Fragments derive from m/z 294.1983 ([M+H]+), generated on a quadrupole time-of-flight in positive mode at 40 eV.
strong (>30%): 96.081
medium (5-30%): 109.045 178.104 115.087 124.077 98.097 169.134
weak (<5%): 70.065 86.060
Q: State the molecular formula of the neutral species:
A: C16H24FN3O
Q: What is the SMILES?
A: CN(C)C(=O)CN1CCC(NCc2ccccc2F)CC1
Q: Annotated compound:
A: 2-(4-{[(2-fluorophenyl)methyl]amino}piperidin-1-yl)-N,N-dimethylacetamide
